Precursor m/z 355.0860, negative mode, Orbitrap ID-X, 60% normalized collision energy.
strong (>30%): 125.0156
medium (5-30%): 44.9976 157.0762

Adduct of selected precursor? [M+HCOO]-. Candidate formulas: C18H15ClN2O (+1.6 ppm), C15H16ClFN2O2 (-2.1 ppm), C12H19FO6S (-2.7 ppm), C16H11FN4O2 (+3.8 ppm); 29 CHNOPSFCl formulas within 5 ppm. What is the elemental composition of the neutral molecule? C18H15ClN2O. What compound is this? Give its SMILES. Cc1ccc2c(NC(=O)Cc3ccc(Cl)cc3)cccc2n1.
